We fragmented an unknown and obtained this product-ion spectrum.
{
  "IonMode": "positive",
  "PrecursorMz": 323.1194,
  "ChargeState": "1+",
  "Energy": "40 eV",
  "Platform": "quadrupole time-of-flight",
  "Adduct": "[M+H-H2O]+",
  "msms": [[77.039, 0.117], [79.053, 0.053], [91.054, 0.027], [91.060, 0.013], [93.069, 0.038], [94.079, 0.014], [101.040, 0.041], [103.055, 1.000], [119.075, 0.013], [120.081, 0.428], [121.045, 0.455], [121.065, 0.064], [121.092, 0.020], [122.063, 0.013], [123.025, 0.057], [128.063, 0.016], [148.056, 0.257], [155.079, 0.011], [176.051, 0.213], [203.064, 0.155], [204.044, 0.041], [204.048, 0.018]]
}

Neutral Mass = 340.1223
Precursor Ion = C19H16FN2O2+
Fragments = 148.056 C9H7FN+; 120.081 C8H10N+; 103.055 C8H7+
Diagnostic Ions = 91.054 = benzyl/tropylium
Formula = C19H17FN2O3
Rdbe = 12
Groups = amide; alcohol; benzene ring; aryl fluoride
Smiles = c1cc(-c2nc(CC(=O)NC(CO)c3ccccc3)co2)ccc1F
